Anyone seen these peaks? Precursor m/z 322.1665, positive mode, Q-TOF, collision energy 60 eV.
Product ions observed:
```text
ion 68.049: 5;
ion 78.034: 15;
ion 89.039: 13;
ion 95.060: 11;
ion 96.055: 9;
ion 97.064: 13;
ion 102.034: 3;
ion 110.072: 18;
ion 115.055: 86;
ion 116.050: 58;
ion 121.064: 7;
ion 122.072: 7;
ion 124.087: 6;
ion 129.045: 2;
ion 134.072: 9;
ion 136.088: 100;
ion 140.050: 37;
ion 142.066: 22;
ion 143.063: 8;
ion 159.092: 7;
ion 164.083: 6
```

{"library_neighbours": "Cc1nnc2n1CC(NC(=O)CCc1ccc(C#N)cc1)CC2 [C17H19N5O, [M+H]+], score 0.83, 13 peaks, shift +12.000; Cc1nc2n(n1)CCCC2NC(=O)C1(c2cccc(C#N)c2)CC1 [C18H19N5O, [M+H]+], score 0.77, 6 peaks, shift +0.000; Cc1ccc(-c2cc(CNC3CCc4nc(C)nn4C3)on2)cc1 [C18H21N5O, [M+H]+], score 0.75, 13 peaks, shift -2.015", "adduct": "[M+H]+", "candidate_formulas": "C18H19N5O (+0.8 ppm), C10H23N7O3S (+2.8 ppm), C11H24N5O4P (+8.2 ppm), C18H24FNOS (+9.2 ppm); 27 CHNOPSFCl formulas within 10 ppm", "formula": "C18H19N5O", "groups": "amide, nitrile, benzene ring", "smiles": "Cc1nnc2n1CC(C(=O)NC1(c3ccc(C#N)cc3)CC1)CC2", "name": "N-[1-(4-cyanophenyl)cyclopropyl]-3-methyl-5H,6H,7H,8H-[1,2,4]triazolo[4,3-a]pyridine-6-carboxamide"}
